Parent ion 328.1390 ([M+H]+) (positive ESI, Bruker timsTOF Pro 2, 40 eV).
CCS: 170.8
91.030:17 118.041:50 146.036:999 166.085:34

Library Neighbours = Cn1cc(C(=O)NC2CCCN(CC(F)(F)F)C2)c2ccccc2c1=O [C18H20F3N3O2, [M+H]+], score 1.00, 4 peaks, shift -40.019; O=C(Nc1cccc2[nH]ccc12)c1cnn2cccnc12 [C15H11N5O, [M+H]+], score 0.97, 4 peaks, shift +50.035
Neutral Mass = 327.1307
Formula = C14H16F3N5O
Rdbe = 8
Name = N-[1-(2,2,2-trifluoroethyl)piperidin-4-yl]pyrazolo[1,5-a]pyrazine-3-carboxamide
Smiles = O=C(NC1CCN(CC(F)(F)F)CC1)c1cnn2ccncc12
